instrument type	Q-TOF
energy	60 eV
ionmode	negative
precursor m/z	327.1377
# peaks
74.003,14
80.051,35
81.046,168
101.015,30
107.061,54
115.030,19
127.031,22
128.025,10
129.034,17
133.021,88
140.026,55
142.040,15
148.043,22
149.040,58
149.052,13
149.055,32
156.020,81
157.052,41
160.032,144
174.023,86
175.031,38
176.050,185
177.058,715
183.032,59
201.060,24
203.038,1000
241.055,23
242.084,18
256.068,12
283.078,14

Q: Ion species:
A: [M-H]-
Q: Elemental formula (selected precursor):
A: C16H16FN6O-
Q: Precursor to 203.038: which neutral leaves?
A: C7H12N2
Q: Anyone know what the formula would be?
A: C16H17FN6O
Q: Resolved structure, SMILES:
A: Cc1cc(C(=O)Nc2ccc(F)c(-c3nc[nH]n3)c2)nn1C(C)C
